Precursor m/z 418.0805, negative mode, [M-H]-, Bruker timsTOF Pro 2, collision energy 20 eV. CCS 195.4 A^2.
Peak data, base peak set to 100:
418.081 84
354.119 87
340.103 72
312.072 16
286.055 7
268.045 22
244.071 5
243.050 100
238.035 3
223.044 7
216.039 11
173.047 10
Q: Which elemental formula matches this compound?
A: C15H16F3N5O4S
Q: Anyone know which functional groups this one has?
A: amide, sulfone, methoxy, pyrazole, trifluoromethyl
Q: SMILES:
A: COc1ccc(-n2ncc(C(=O)NC3CS(=O)(=O)C3(C)C)c2C(F)(F)F)nn1
